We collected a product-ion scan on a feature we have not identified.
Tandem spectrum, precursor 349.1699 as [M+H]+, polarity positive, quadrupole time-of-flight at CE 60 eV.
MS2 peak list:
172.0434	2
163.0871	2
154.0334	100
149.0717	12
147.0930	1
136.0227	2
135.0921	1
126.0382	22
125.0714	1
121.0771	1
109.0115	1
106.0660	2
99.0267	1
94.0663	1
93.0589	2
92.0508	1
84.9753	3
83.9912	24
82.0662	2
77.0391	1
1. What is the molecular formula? C17H24N4O2S
2. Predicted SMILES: COc1c(C2CCCN2C(=O)c2csc(C(C)C)n2)c(C)nn1C
